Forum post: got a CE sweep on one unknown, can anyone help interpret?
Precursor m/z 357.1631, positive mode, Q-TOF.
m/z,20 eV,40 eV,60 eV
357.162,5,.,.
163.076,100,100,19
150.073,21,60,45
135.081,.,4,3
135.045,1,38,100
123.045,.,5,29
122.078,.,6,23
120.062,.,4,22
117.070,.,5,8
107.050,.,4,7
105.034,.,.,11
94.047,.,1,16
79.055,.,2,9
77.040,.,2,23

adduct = [M+H]+
fragments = 150.073 C6H10F2NO+; 122.078 C5H10F2N+; 120.062 C5H8F2N+; 94.047 C3H6F2N+
formula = C17H22F2N2O4
smiles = O1CCCOc2ccc(CNC(=O)C3COCCN3CC(F)F)cc21
name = 4-(2,2-difluoroethyl)-N-[(3,4-dihydro-2H-1,5-benzodioxepin-7-yl)methyl]morpholine-3-carboxamide
